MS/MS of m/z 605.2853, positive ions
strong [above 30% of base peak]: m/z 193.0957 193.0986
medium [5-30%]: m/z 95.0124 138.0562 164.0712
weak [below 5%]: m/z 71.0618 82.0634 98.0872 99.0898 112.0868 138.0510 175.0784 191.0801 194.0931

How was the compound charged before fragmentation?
[2M+H]+
Chemical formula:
C15H18N4O3
Identify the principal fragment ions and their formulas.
193.0986 C10H13N2O2+, 138.0562 C7H8NO2+, 95.0124 C5H3O2+
Elucidated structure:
O=C(c1ccoc1)N1CCN(Cc2nnc(C3CC3)o2)CC1
Which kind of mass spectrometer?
Bruker timsTOF Pro 2
Collision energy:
60 eV
Collision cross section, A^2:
238.2
